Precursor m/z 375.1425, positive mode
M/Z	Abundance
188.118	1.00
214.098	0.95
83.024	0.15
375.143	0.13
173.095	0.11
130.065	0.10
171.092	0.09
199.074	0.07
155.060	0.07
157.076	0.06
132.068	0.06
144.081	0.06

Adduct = [M+H]+
Neutral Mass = 374.1354
Candidate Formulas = C15H31ClO4S2 (0.0 ppm), C19H17F3N4O (-0.6 ppm), C14H15FN10O2 (-3.0 ppm), C8H19F5N6O5 (+4.0 ppm); 53 CHNOPSFCl formulas within 5 ppm
Formula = C19H17F3N4O
Precursor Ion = C19H18F3N4O+
Rdbe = 12
Groups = urea, benzene ring, pyrazole, aryl fluoride
Smiles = Cc1nn(C)c(NC(=O)NCc2cc(F)c(F)c(F)c2)c1-c1ccccc1
Name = 3-(1,3-dimethyl-4-phenyl-1H-pyrazol-5-yl)-1-[(3,4,5-trifluorophenyl)methyl]urea
Instrument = Orbitrap ID-X, MSn scans merged into one pseudo-MS2
Collision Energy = NCE 20/30/40/60 merged
